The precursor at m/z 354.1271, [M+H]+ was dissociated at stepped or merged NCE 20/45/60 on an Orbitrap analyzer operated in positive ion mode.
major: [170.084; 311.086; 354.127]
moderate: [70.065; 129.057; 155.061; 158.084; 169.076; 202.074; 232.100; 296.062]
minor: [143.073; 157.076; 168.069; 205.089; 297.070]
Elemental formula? C19H19N3O2S. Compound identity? Intepirdine. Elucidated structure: O=S(=O)(c1ccccc1)c1cnc2c(N3CCNCC3)cccc2c1.
